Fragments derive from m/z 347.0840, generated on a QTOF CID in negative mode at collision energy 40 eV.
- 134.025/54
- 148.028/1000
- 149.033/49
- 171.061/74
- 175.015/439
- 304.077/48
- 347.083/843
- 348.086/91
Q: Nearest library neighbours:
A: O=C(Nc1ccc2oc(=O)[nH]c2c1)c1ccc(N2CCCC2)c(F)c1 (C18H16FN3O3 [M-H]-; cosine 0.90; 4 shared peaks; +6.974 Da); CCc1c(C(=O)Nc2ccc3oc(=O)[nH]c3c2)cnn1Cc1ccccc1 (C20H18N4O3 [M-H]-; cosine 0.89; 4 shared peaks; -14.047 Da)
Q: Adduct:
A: [M-H]-
Q: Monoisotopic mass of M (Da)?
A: 348.0910
Q: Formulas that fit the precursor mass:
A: C20H13FN2O3 (+0.7 ppm), C12H14F6N2O3 (+1.2 ppm), C11H16N4O9 (-1.3 ppm), C12H23ClFO6P (+2.3 ppm), C20H16N2O2S (-5.7 ppm); 111 CHNOPSFCl formulas within 10 ppm
Q: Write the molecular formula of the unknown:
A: C20H13FN2O3
Q: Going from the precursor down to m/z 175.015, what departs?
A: C12H9F
Q: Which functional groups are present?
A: amide, benzene ring, aryl fluoride
Q: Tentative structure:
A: O=C(Nc1ccc2oc(=O)[nH]c2c1)c1cc(F)ccc1-c1ccccc1
